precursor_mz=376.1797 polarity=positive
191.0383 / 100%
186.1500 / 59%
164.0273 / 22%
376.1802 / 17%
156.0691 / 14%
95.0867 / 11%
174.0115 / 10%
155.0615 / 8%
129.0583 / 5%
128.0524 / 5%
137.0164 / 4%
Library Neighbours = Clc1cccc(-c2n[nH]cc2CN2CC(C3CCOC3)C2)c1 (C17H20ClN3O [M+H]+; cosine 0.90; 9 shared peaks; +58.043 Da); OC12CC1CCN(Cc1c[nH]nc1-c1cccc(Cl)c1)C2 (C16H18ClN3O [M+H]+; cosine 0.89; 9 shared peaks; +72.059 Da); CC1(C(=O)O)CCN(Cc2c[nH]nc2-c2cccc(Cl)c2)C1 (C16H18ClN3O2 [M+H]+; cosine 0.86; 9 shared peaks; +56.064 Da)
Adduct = [M+H]+
Neutral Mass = 375.1714
Formula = C20H26ClN3O2
Groups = carboxylic acid; tertiary amine; benzene ring; pyrazole; aryl chloride
Smiles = CCN(Cc1c[nH]nc1-c1cccc(Cl)c1)CC1CCC(C(=O)O)CC1
Name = (1r,4r)-4-[({[3-(3-chlorophenyl)-1H-pyrazol-4-yl]methyl}(ethyl)amino)methyl]cyclohexane-1-carboxylic acid
Instrument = Bruker timsTOF Pro 2
Collision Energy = stepped 20/40/60 eV
Ccs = 188.7
